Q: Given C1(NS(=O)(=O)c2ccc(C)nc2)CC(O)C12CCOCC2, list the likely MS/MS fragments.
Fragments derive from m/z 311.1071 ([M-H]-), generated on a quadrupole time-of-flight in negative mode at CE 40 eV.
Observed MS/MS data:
293.097 6 C14H17N2O3S-
267.080 7 C12H15N2O3S-
263.086 3 C13H15N2O2S-
197.039 15 C8H9N2O2S-
171.024 27
156.013 100 C6H6NO2S-
133.040 2
107.062 6
92.051 54 C6H6N-
